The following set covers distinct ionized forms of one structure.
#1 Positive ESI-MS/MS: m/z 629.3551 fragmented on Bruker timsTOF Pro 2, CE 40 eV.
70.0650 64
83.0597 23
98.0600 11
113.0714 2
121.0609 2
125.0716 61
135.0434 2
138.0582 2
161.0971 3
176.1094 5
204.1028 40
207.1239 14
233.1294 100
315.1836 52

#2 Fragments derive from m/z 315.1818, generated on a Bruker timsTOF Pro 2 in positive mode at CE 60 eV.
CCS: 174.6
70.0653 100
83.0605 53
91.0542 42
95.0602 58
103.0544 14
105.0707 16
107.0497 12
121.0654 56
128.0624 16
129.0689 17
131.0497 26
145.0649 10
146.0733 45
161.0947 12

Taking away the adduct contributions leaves 314.1739 from 629.3551 as [2M+H]+, 314.1745 from 315.1818 as [M+H]+.
What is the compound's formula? C17H22N4O2. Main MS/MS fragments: from the [M+H]+ precursor, 121.0654 C8H9O+, 95.0602 C5H7N2+, 91.0542 C7H7+, 83.0605 C4H7N2+, 70.0653 C4H8N+. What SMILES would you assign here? COc1ccc(C2CCCN2C(=O)NCc2c[nH]nc2C)cc1.
